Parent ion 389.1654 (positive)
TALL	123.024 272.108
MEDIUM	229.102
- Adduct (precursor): [M+H]+
- Exact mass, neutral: 388.1587
- Anyone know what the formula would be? C24H21FN2O2
- Predicted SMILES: COc1ccc(C(CNC(=O)c2ccccc2F)c2c[nH]c3ccccc23)cc1
- Instrument: Orbitrap ID-X
- Energy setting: merged NCE 20/30/60
